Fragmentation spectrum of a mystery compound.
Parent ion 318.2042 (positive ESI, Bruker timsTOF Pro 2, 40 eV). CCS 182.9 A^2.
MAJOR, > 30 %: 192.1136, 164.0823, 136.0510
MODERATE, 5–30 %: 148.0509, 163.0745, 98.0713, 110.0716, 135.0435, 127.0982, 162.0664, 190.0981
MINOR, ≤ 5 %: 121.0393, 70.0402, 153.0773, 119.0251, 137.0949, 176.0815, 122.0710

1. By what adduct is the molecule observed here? [M+H]+
2. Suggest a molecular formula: C15H23N7O
3. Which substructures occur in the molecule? aniline nitrogen, urea, pyridine
4. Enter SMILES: C(C)N(CC)c1ccc(NC(=O)NCc2nncn2CC)cn1
